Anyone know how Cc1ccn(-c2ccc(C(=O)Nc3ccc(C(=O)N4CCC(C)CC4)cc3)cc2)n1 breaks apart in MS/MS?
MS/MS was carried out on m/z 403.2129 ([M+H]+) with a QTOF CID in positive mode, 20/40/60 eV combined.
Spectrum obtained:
116.0497 5
121.0286 3
130.0655 2
157.0766 9
185.0716 100
304.1087 51
403.2134 35
CCS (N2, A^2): 196.5
